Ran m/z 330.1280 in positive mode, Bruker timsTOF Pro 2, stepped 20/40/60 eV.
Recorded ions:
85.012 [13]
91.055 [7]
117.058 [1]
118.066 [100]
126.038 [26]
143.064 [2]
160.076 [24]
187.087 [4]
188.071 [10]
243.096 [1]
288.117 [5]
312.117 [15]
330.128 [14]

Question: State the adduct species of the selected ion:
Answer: [M+H]+
Question: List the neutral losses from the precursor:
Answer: H2O (water) to 312.117, C2H2O (ketene) to 288.117
Question: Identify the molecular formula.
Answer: C17H19N3O2S
Question: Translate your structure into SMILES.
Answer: s1c(C)nc(CNC(=O)C2Cc3ccccc3N2C(C)=O)c1C
